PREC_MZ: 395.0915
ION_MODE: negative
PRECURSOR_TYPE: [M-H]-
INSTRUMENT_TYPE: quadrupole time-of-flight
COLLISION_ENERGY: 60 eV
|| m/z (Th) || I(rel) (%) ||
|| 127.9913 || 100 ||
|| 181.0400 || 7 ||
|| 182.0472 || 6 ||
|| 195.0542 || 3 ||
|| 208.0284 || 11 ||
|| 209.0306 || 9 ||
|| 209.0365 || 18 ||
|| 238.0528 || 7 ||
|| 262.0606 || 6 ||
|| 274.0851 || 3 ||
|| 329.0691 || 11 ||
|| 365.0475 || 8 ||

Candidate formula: C20H17ClN4O3
In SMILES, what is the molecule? CCOc1ncc(C(=O)Nc2cccc(C(=O)Nc3ccccn3)c2)cc1Cl
